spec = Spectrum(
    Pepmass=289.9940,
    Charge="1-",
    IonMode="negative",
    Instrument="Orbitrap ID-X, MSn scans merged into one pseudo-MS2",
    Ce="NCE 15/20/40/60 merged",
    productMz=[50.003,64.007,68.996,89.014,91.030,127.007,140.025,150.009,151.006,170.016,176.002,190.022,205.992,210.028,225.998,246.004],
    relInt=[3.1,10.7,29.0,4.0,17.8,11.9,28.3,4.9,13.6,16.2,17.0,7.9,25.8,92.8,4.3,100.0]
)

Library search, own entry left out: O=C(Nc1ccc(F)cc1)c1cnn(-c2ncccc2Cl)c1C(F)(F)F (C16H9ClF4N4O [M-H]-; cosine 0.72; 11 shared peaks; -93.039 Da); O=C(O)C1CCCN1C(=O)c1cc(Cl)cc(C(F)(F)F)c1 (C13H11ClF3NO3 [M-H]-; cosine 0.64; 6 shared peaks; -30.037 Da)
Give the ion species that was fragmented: [M-H]-
Which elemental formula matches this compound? C10H5ClF3N3O2
Rings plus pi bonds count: 8
Structure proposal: O=C(O)c1cnn(-c2ncccc2Cl)c1C(F)(F)F
